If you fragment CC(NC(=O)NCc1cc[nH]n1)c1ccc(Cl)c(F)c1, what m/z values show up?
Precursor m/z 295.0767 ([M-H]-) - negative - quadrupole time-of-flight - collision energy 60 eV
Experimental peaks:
[peak(96.0570, 100) <C4H6N3-> / peak(80.0381, 35) <C4H4N2-> / peak(67.0305, 29) <C3H3N2-> / peak(79.0318, 3) / peak(128.9898, 2) <C6H3ClF->]
CCS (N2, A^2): 165.1
